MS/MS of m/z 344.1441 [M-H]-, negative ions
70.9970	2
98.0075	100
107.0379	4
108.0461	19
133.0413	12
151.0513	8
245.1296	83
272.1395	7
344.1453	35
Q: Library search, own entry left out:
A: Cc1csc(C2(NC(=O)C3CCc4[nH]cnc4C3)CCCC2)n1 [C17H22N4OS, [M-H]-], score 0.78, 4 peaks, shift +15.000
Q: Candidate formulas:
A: C10H25ClFN7OS (0.0 ppm), C18H23N3O2S (+0.8 ppm), C10H19N9O5 (+1.3 ppm), C11H26ClFN5O2P (+5.0 ppm), C11H23F3N5O2P (-8.0 ppm); 57 CHNOPSFCl formulas within 10 ppm
Q: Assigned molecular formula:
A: C18H23N3O2S
Q: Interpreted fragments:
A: 245.1296 C14H17N2O2-; 108.0461 C6H6NO-; 98.0075 C4H4NS-
Q: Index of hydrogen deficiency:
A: 9
Q: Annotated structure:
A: c1(C2(NC(=O)c3c[nH]c(C)cc3=O)CCCCCC2)nc(C)cs1
Q: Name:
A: 6-methyl-N-[1-(4-methyl-1,3-thiazol-2-yl)cycloheptyl]-4-oxo-1,4-dihydropyridine-3-carboxamide
Q: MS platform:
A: Bruker timsTOF Pro 2
Q: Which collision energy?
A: 40 eV
Q: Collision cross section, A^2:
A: 188.4
